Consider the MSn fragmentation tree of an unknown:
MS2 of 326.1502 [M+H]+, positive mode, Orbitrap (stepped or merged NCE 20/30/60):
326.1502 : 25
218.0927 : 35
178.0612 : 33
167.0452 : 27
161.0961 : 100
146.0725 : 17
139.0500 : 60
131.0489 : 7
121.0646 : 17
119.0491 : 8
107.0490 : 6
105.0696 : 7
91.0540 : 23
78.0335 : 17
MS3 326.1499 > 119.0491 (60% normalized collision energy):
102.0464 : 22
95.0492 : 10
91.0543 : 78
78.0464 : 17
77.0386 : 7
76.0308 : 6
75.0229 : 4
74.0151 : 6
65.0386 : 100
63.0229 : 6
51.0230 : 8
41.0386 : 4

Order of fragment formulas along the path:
C18H20N3O3+ -(C10H13N3O2)-> C8H7O+
Q: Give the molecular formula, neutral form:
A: C18H19N3O3
Q: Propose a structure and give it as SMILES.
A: COc1ccc(C2CCN(C(=O)c3ccc(C(N)=O)cn3)C2)cc1
